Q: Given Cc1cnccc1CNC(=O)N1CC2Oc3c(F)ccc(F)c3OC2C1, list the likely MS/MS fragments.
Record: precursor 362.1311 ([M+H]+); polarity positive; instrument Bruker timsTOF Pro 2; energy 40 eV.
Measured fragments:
BIG PEAKS [above 30% of base peak]:
149.0706 [C8H9N2O+]
MID-SIZE PEAKS [5-30%]:
70.0644 [C4H8N+],362.1287 [C18H18F2N3O3+]
SMALL PEAKS [below 5%]:
106.0651 [C7H8N+],107.0738,123.0890
CCS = 174.2
